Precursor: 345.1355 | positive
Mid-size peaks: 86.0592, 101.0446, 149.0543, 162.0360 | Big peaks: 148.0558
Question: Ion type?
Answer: [M+H]+
Question: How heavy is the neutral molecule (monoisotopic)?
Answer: 344.1285
Question: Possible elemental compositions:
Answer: C17H17FN4O3 (-0.7 ppm), C12H17F5N4O2 (+3.1 ppm), C10H14F2N10O2 (+3.8 ppm), C15H14F2N8 (-7.9 ppm); 71 CHNOPSFCl formulas within 10 ppm
Question: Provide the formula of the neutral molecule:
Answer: C17H17FN4O3
Question: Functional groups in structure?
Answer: amide; benzene ring; indole; morpholine; aryl fluoride
Question: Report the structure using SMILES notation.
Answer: Cc1nnc(C2COCCN2C(=O)Cc2c[nH]c3ccc(F)cc23)o1
Question: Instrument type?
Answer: Bruker timsTOF Pro 2
Question: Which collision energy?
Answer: 60 eV
Question: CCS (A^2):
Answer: 173.1
